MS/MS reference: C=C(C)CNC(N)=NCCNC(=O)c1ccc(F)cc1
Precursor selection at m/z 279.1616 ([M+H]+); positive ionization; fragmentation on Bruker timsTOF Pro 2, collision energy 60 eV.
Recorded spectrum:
strong (>30%): 95.0295 [C6H4F+] 123.0253 [C7H4FO+]
medium (5-30%): 74.0156 75.0235 [C6H3+]
weak (<5%): 113.0401 166.0669 [C9H9FNO+]
Ion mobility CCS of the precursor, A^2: 169.2
